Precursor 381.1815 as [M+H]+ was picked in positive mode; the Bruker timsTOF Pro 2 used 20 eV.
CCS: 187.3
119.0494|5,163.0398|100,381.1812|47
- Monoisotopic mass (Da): 380.1736
- What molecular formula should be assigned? C22H24N2O4
- Assign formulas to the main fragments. 163.0398 C9H7O3+, 119.0494 C8H7O+
- Suggested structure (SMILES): Cc1cccc(C(=O)N2CCCN(C(=O)c3cccc4c3OCCO4)CC2)c1
